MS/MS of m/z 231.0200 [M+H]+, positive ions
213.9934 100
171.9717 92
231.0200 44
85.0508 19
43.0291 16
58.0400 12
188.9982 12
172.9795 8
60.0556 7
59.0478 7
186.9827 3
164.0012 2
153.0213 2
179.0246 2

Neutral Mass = 230.0126
Formula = C8H8Cl2N4
Fragments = 213.9934 C8H6Cl2N3+; 171.9717 C7H4Cl2N+; 85.0508 C2H5N4+; 58.0400 CH4N3+; 43.0291 CH3N2+
Class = Benzenoids > Benzene and substituted derivatives > Halobenzenes
Name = guanabenz
Smiles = NC(N)=NN=Cc1c(Cl)cccc1Cl
Instrument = Orbitrap ID-X
Collision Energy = 30% (normalized)
